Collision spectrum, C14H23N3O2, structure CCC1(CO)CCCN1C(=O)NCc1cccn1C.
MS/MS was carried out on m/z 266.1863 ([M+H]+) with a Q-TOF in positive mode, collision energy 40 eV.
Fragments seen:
[70.0660,2.4] <C4H8N+>;
[71.0500,4.0] <C4H7O+>;
[78.0350,2.3] <C5H4N+>;
[83.0738,3.4] <C5H9N+>;
[84.0813,8.7] <C5H10N+>;
[93.0577,4.6] <C6H7N+>;
[94.0657,100.0] <C6H8N+>;
[95.0864,7.7] <C7H11+>;
[96.0814,2.9] <C6H10N+>;
[110.0971,4.3] <C7H12N+>;
[112.1125,91.3] <C7H14N+>;
[113.0965,8.0] <C7H13O+>;
[114.0554,3.3] <C5H8NO2+>;
[128.1081,3.3] <C7H14NO+>;
[138.0910,2.4] <C8H12NO+>;
[156.1024,80.7] <C8H14NO2+>
